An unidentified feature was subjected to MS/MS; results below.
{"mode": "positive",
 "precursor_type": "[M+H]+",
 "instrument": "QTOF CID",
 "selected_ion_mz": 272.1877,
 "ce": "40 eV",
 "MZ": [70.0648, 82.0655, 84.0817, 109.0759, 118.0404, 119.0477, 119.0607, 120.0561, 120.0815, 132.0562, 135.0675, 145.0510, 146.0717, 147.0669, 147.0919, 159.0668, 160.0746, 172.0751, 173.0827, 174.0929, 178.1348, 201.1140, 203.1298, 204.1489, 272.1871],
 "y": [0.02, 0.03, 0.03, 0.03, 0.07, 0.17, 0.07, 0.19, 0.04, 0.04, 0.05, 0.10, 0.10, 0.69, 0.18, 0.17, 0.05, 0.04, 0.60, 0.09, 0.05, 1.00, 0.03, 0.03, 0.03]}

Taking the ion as [M+H]+, the neutral mass is 272.1877 - 1.0073 = 271.1804 Da.
Mass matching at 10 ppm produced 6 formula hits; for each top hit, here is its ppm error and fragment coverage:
C12H22FN5O -1.5 ppm, 6%
C15H21N5 +2.7 ppm, 96%
C14H26ClN3 -4.1 ppm, 4%
C12H25N5S -9.7 ppm, 7%
Formula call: C15H21N5 | +2.7 ppm | RDBE 8
Formulas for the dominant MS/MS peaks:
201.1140 C11H13N4+, loss of pyrrolidine (C4H9N)
173.0827 C9H9N4+, loss of C6H13N
147.0669 C7H7N4+, loss of C8H15N
120.0561 C6H6N3+, loss of C9H16N2
119.0477 C6H5N3+, loss of C9H17N2
Structure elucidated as C1(N2CCCC2)CCCN(c2ccc3nccn3n2)C1; its formula is C15H21N5.
